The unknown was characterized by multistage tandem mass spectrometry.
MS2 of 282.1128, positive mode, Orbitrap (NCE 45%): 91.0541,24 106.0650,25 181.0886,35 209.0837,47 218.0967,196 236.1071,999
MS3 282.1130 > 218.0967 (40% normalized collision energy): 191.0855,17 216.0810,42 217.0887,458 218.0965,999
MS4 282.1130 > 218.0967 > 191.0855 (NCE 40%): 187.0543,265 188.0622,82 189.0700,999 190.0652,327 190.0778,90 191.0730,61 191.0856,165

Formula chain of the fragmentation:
C17H16NO3+ -(CH4O3)-> C16H12N+ -(CHN)-> C15H11+
adduct: [M+H]+
formula: C17H15NO3
smiles: CC(C(=O)O)c1ccc(N2Cc3ccccc3C2=O)cc1
name: indoprofen
